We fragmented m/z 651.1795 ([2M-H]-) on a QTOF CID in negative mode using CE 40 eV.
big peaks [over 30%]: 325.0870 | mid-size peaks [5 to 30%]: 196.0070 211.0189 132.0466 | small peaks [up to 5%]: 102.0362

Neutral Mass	326.0936
Formula	C14H18N2O5S
Fragments	196.0070 C8H6NO3S-, 132.0466 C8H6NO-, 102.0362 C7H4N-
Groups	carboxylic acid, methoxy, nitrile, sulfonamide, benzene ring
Smiles	COc1cc(C#N)ccc1S(=O)(=O)NC(CC(C)C)C(=O)O
